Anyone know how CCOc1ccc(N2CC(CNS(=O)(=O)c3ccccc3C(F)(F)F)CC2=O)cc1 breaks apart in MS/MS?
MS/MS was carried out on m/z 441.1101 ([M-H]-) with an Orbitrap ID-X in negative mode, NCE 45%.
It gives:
160.0372 [999]; 223.9990 [843]; 64.9697 [402]; 120.0449 [357]; 141.0009 [313]; 208.9882 [189]; 82.0293 [179]; 203.0819 [135]; 188.0508 [131]; 134.0406 [128]; 145.0264 [120]; 68.9952 [116]
